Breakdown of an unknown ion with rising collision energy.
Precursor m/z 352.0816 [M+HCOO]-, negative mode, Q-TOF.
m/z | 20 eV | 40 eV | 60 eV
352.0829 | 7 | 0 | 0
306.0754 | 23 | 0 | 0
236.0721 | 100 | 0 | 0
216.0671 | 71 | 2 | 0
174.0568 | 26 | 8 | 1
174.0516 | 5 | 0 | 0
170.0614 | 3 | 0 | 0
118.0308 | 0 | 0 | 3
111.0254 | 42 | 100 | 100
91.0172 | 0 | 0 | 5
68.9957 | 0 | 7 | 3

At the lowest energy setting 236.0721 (C12H11FNO3-) is the base peak; at the highest, 111.0254 (C6H4FO-) is.
Top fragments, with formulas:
306.0754 C13H12F4NO3-, 236.0721 C12H11FNO3-, 216.0671 C12H10NO3-, 174.0568 C7H9FNO3-, 111.0254 C6H4FO-
What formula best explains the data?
C13H13F4NO3
Output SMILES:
O=C(COc1ccccc1F)N1CCC(O)(C(F)(F)F)C1
Proposed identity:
2-(2-fluorophenoxy)-1-[3-hydroxy-3-(trifluoromethyl)pyrrolidin-1-yl]ethan-1-one
